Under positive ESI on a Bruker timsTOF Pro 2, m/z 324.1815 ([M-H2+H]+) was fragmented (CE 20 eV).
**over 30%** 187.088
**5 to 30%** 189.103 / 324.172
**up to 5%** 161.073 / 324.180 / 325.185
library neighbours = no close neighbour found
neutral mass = 325.1903
formula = C18H23N5O
smiles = CC1CN(c2ccccn2)CC1C(=O)N(C)CCc1cnccn1
